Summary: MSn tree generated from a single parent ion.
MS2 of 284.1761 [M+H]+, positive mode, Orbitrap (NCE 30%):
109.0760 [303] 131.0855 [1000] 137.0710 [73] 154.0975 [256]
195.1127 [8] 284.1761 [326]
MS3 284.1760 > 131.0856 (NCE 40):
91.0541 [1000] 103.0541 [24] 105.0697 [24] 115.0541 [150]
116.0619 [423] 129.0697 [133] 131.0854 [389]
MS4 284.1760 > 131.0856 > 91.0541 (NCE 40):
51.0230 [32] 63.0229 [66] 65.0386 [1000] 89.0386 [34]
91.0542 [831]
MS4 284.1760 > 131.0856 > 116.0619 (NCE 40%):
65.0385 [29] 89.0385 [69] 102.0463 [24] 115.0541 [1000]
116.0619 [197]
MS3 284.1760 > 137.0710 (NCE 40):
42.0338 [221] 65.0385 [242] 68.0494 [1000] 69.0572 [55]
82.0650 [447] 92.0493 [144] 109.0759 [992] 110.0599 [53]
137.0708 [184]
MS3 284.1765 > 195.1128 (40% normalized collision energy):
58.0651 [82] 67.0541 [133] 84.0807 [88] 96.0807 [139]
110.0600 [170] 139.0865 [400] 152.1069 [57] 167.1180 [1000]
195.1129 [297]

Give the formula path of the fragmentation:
C17H22N3O+ -(C7H11N3O)-> C10H11+ -(C3H4)-> C7H7+
C17H22N3O+ -(C7H11N3O)-> C10H11+ -(CH3)-> C9H8+
C17H22N3O+ -(C10H13N)-> C7H9N2O+
Neutral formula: C17H21N3O
2D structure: n1[nH]c(C)c(CC(=O)NC2CCc3cc(C)ccc32)c1C
